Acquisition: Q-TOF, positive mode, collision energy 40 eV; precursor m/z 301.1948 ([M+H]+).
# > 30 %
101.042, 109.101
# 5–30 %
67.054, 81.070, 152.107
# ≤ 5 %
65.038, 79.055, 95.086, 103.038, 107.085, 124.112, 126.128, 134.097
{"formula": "C15H28N2O2S", "precursor_ion": "C15H29N2O2S+", "smiles": "COCCC1(CNC(=O)NCC2CCCS2)CCCC1"}
